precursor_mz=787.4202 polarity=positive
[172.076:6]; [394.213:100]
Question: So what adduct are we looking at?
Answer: [2M+H]+
Question: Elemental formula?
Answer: C23H27N3O3
Question: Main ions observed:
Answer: 394.213 C23H28N3O3+; 172.076 C11H10NO+
Question: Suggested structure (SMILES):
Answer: CCn1cc(C(=O)N2CCC(NC(=O)c3cc(C)oc3C)CC2)c2ccccc21
Question: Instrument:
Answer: Bruker timsTOF Pro 2
Question: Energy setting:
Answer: 20 eV
Question: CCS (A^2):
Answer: 290.2
